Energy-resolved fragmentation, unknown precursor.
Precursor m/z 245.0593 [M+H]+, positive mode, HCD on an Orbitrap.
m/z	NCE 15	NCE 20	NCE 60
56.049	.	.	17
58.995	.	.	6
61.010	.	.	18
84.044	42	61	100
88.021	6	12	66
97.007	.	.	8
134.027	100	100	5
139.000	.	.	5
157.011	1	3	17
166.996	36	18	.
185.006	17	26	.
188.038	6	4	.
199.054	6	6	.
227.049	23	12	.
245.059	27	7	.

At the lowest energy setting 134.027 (C4H8NO2S+) is the base peak; at the highest, 84.044 (C4H6NO+) is.
Fragments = 227.049 C9H11N2O3S+, 134.027 C4H8NO2S+, 88.021 C3H6NS+, 84.044 C4H6NO+, 61.010 C2H5S+, 56.049 C3H6N+
Formula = C9H12N2O4S
Class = Carboxylic acids and derivatives / Amino acids, peptides, and analogues
Name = Pidotimod
Smiles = O=C1CCC(C(=O)N2CSCC2C(=O)O)N1
